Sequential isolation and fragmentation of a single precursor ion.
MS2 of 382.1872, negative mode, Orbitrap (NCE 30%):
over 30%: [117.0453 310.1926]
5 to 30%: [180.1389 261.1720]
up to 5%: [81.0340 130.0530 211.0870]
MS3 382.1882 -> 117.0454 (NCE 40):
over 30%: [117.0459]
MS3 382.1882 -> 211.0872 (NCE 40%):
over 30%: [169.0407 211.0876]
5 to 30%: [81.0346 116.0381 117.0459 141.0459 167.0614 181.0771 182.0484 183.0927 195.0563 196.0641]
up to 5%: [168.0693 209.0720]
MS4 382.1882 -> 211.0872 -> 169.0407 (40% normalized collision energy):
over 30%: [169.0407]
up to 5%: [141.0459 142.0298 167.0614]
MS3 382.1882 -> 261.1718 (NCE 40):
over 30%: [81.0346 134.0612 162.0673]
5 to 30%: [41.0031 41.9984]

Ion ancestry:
C20H24N5O3- -(C13H19N3O3)-> C7H5N2-
C20H24N5O3- -(C6H3NO2)-> C14H21N4O-
{"adduct": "[M-H]-", "formula": "C20H25N5O3", "smiles": "CC1CCCN(C(=O)C(Cc2cn(-c3cncc(C(=O)O)c3)nn2)C2CC2)C1", "name": "5-{4-[2-cyclopropyl-3-(3-methylpiperidin-1-yl)-3-oxopropyl]-1H-1,2,3-triazol-1-yl}pyridine-3-carboxylic acid"}
